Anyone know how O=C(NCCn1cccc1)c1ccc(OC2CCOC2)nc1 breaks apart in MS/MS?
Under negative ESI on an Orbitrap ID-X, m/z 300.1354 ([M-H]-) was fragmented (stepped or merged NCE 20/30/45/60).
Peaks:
41.9980	41	CNO-
59.0132	27	C2H3O2-
66.0344	999	C4H4N-
76.0187	86	C5H2N-
87.0445	21	C4H7O2-
94.0293	178	C5H4NO-
163.0505	21
300.1354	990	C16H18N3O3-
